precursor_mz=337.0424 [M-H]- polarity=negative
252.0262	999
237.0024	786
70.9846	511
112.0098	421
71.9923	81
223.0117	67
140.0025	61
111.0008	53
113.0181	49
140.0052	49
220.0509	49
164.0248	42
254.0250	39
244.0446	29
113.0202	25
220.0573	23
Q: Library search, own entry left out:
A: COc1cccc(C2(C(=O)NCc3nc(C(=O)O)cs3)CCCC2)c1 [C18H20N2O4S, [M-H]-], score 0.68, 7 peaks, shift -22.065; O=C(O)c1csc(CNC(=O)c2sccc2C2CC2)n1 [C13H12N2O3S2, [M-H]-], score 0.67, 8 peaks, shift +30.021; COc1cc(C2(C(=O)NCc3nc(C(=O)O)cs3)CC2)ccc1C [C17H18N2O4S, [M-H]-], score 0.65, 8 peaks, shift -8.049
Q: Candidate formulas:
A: C11H18Cl2F2O5 (-0.8 ppm), C15H15ClN2O3S (+1.4 ppm), C19H6F4N2 (+8.8 ppm); 125 CHNOPSFCl formulas within 10 ppm
Q: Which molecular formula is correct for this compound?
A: C15H15ClN2O3S
Q: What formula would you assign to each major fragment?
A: 140.0052 C5H4N2OS-, 113.0181 C4H5N2S-, 112.0098 C4H4N2S-, 111.0008 C6H4Cl-
Q: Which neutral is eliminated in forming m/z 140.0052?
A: C10H10ClO2
Q: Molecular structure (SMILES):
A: CC(C)(C(=O)NCc1nc(C(=O)O)cs1)c1ccc(Cl)cc1
Q: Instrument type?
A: Bruker timsTOF Pro 2
Q: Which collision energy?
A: 40 eV
Q: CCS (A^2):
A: 179.5
